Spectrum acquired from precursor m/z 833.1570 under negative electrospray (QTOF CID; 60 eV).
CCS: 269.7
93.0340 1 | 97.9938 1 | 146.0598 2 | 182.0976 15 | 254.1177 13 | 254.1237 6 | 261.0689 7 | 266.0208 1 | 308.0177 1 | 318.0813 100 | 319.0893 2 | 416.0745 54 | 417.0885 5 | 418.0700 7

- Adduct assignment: [2M-H]-
- Uncharged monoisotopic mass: 417.0817
- what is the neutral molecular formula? C19H19N3O4S2
- Interpreted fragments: 416.0745 C19H18N3O4S2-
- Translate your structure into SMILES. Cc1cccc(OC(C)C(=O)Nc2ccc(S(=O)(=O)Nc3nccs3)cc2)c1
- Identify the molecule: 2-(3-methylphenoxy)-N-{4-[(1,3-thiazol-2-yl)sulfamoyl]phenyl}propanamide
